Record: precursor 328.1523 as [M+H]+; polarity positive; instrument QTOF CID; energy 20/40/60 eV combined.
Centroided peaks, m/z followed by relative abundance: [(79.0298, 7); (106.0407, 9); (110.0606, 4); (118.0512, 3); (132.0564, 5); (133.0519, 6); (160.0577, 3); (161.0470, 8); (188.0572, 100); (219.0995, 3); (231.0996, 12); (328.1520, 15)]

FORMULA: C15H17N7O2
SMILES: Cc1noc(C)c1CN(C)C(=O)Nc1cnn(-c2ncccn2)c1
NAME: 3-[(3,5-dimethyl-1,2-oxazol-4-yl)methyl]-3-methyl-1-[1-(pyrimidin-2-yl)-1H-pyrazol-4-yl]urea
